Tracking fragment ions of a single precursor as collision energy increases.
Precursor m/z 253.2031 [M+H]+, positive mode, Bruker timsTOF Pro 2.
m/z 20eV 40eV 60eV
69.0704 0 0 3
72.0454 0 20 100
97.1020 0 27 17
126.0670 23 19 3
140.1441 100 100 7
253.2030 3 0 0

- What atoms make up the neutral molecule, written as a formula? C13H24N4O
- Output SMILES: CN(Cc1nnc(N(C)C)o1)CC1CCCCC1
